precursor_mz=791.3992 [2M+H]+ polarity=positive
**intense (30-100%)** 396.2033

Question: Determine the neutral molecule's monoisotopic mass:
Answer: 395.1957
Question: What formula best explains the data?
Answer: C21H25N5O3
Question: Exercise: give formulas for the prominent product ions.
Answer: 396.2033 C21H26N5O3+
Question: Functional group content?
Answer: amide; benzene ring; piperidine; imidazole
Question: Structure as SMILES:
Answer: CC(C)c1nc(C2CCN(C(=O)c3ccc4c(c3)[nH]c(=O)n4C3CC3)CC2)no1
Question: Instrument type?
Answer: Bruker timsTOF Pro 2
Question: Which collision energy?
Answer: 20 eV
Question: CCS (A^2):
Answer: 239.1
